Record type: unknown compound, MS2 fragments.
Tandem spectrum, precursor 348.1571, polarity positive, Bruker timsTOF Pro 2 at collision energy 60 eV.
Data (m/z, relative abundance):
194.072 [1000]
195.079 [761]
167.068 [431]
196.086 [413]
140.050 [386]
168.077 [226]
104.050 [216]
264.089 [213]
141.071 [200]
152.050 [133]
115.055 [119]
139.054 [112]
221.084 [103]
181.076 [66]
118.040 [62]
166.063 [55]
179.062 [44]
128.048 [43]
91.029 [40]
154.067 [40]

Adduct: [M+H]+
Neutral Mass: 347.1495
Precursor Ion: C18H18N7O+
Fragments: 221.084 C13H9N4+; 196.086 C12H10N3+; 194.072 C12H8N3+; 179.062 C12H7N2+
Formula: C18H17N7O
Rdbe: 14
Groups: amide; benzene ring; pyridine; pyrazole
Smiles: CC(C)n1ncc2c(C(=O)Nc3nnc[nH]3)cc(-c3ccccc3)nc21
